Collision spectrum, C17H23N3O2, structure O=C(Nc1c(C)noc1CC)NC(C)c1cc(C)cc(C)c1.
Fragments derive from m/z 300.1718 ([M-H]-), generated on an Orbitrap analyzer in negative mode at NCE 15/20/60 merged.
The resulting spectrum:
| m/z | rel. int. | ion |
|---|---|---|
| 300.1722 | 19 | C17H22N3O2- |
| 271.1328 | 10 | C15H17N3O2- |
| 260.0952 | 3 |  |
| 259.1452 | 100 |  |
| 230.1061 | 9 |  |
| 126.0431 | 5 | C5H6N2O2- |
| 125.0717 | 14 | C6H9N2O- |
| 125.0352 | 6 | C5H5N2O2- |
| 84.0450 | 37 | C4H6NO- |
| 72.0450 | 12 | C3H6NO- |
| 41.9981 | 23 | CNO- |
